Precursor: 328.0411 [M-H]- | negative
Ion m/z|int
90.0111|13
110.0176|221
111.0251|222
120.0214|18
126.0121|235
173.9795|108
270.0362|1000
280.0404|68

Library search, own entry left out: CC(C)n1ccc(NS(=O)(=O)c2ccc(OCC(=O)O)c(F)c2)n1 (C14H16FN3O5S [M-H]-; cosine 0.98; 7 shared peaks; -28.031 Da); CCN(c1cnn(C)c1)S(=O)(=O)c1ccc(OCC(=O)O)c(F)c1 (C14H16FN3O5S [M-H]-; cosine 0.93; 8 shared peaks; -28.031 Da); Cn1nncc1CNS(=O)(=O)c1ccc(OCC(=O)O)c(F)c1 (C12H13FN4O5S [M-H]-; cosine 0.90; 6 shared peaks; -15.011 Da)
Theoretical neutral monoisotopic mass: 329.0482
Candidate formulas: C12H12FN3O5S (+0.6 ppm), C15H11F4NOS (-4.2 ppm), C11H15Cl2F2N3O2 (-7.8 ppm), C9H14Cl2FN5O3 (+7.9 ppm); 87 CHNOPSFCl formulas within 10 ppm
Elemental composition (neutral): C12H12FN3O5S
Compound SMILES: Cn1ccc(NS(=O)(=O)c2ccc(OCC(=O)O)c(F)c2)n1
MS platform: Bruker timsTOF Pro 2
CE: 20/40/60 eV combined
CCS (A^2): 162.3
